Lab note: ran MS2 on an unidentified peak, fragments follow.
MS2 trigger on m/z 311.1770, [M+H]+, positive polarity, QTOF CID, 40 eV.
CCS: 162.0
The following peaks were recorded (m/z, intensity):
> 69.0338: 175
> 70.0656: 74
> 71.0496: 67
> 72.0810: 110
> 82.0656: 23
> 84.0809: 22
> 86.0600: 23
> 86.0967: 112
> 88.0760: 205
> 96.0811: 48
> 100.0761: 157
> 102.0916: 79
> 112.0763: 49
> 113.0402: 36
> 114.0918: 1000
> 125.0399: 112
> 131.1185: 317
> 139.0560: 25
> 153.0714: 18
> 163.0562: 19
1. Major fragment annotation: 131.1185 C6H15N2O+, 114.0918 C6H12NO+, 88.0760 C4H10NO+
2. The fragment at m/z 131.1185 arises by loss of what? C10H9FO2
3. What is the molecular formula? C16H23FN2O3
4. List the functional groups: amide, tertiary amine, benzene ring, morpholine, aryl fluoride
5. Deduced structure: CN1CCOC(CNC(=O)CCCOc2cccc(F)c2)C1
